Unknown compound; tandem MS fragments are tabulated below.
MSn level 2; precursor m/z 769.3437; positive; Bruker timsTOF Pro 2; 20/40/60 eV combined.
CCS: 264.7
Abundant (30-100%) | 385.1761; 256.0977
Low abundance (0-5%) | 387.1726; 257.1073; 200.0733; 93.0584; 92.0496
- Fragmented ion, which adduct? [2M+H]+
- Identify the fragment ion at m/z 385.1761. C21H25N2O5+
- Which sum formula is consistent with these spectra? C21H24N2O5
- Assigned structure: O(Cc1cccnc1)c1ccc(C(=O)N2CCC(C(=O)O)CC2)cc1OCC
